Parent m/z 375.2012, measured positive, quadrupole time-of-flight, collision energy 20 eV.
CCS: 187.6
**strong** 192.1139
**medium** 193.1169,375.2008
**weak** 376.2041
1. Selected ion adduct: [M+H]+
2. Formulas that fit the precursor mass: C10H25F3N10S (+0.7 ppm), C21H33Cl2F (-1.1 ppm), C17H25F3N4O2 (+2.6 ppm); 64 CHNOPSFCl formulas within 10 ppm
3. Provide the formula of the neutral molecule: C17H25F3N4O2
4. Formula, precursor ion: C17H26F3N4O2+
5. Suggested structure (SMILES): COC1(C(F)(F)F)CCN(C(=O)NCC2CCCn3cc(C)nc32)CC1
